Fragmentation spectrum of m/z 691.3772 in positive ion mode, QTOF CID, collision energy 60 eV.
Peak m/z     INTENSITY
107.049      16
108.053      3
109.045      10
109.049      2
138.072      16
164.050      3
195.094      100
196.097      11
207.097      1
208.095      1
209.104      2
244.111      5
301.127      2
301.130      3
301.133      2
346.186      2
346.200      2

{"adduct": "[2M+H]+", "neutral_mass": "345.1853", "formula": "C19H24FN3O2", "fragments": "138.072 C8H9FN+; 109.045 C7H6F+; 107.049 C7H7O+", "groups": "phenol, tertiary amine, urea, benzene ring, aryl fluoride", "smiles": "c1cc(O)ccc1CN(C)C(=O)NCc1ccc(CN(C)C)c(F)c1"}
